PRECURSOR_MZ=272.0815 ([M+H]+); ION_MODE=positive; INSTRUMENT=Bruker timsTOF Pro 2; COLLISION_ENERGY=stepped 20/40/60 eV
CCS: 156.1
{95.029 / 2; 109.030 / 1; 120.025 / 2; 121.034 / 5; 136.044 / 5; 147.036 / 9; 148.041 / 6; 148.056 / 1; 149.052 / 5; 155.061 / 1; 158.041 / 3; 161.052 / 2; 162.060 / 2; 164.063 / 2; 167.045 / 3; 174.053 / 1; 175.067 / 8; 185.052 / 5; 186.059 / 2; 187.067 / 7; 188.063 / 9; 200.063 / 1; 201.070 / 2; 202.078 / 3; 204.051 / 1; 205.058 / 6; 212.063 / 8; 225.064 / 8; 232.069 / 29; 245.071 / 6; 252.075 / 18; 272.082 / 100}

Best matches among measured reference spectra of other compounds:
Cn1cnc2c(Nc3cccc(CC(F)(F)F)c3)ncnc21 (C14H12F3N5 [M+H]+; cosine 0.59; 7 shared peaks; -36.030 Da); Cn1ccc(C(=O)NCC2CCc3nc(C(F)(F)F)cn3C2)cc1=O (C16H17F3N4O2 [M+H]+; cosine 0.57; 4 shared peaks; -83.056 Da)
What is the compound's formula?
C12H9F4N3
Give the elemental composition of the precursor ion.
C12H10F4N3+
Fragment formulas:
252.075 C12H9F3N3+, 232.069 C12H8F2N3+, 147.036 C8H4FN2+
Record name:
6-fluoro-N-[(1R,2R)-2-(trifluoromethyl)cyclopropyl]quinazolin-4-amine
Which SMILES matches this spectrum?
Fc1ccc2ncnc(NC3CC3C(F)(F)F)c2c1
